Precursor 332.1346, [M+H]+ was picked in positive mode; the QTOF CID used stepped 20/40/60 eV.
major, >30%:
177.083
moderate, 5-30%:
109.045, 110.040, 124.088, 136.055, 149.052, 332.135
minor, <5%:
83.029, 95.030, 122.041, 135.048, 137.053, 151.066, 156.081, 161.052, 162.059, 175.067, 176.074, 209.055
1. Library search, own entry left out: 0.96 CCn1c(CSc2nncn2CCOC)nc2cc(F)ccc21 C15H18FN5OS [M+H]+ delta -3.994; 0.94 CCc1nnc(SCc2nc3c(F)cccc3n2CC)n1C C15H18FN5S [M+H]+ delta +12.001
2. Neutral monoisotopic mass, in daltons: 331.1267
3. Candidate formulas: C12H21ClF3N3O2 (-0.3 ppm), C10H18ClN9O2 (+0.4 ppm), C16H18FN5S (+1.9 ppm), C8H23ClN7O3P (-4.6 ppm), C14H28Cl2FNS (-9.2 ppm); 52 CHNOPSFCl formulas within 10 ppm
4. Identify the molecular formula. C16H18FN5S
5. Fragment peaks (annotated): 177.083 C10H10FN2+; 149.052 C8H6FN2+; 137.053 C7H6FN2+; 124.088 C6H10N3+; 109.045 C7H6F+
6. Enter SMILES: C=CCn1c(C)nnc1SCc1nc2cc(F)ccc2n1CC
